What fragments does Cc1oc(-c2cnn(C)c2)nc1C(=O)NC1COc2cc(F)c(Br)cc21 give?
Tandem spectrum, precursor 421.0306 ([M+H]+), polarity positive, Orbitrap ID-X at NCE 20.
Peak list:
big peaks, above 30% of base peak | 207.088 [C9H11N4O2+] 208.072
mid-size peaks, 5-30% | 214.951 [C8H5BrFO+]
small peaks, below 5% | 136.032 [C8H5FO+]
